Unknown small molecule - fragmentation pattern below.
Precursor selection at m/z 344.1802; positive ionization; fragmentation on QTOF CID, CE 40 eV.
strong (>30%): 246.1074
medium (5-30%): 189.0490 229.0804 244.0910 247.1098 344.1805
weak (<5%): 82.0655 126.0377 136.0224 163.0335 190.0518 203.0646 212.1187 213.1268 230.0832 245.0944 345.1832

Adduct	[M+H]+
Neutral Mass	343.1718
Precursor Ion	C19H26N3OS+
Fragments	246.1074 C13H16N3S+; 244.0910 C13H14N3S+; 229.0804 C13H13N2S+; 203.0646 C11H11N2S+; 189.0490 C10H9N2S+; 163.0335 C8H7N2S+
Formula	C19H25N3OS
Rdbe	9
Groups	amide; pyridine; piperidine; thiazole
Smiles	CC(C)(C)CC(=O)N1CCC(c2nc(-c3ccncc3)cs2)CC1
Name	3,3-dimethyl-1-{4-[4-(pyridin-4-yl)-1,3-thiazol-2-yl]piperidin-1-yl}butan-1-one
